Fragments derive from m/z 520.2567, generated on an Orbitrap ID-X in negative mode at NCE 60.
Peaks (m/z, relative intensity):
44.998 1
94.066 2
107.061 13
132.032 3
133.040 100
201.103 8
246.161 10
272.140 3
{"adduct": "[M+HCOO]-", "formula": "C27H33N5O3", "smiles": "c12ccccc1nc(N1CCC(C(=O)Nc3cccc(NC(=O)CN4CCCCCC4)c3)CC1)o2"}
